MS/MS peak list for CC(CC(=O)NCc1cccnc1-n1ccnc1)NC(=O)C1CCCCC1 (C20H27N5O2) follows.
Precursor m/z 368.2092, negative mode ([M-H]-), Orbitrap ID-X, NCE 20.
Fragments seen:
67.0296 / 53
126.0919 / 3
172.0874 / 10
241.1088 / 5
258.1352 / 2
368.2092 / 100
